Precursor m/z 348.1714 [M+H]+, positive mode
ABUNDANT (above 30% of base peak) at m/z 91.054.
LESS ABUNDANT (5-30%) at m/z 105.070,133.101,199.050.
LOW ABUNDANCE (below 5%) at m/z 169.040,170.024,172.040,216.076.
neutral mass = 347.1634
formula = C21H21N3O2
diagnostic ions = 91.054 = benzyl/tropylium
groups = secondary amine; benzene ring; furan; pyrimidine
smiles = CC(C)C(NCc1nc2c(oc3ccccc32)c(=O)[nH]1)c1ccccc1
instrument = Bruker timsTOF Pro 2
collision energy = 40 eV
ccs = 186.2
